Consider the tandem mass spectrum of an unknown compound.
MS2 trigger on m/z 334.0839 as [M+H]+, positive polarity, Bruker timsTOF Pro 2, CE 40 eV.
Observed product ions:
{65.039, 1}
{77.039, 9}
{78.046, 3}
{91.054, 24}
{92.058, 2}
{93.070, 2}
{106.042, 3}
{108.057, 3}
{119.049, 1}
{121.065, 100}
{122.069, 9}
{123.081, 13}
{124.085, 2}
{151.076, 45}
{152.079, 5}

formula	C13H14F3N3O2S
name	N-[(2,5-dimethoxyphenyl)methyl]-5-(2,2,2-trifluoroethyl)-1,3,4-thiadiazol-2-amine
smiles	n1nc(NCc2cc(OC)ccc2OC)sc1CC(F)(F)F
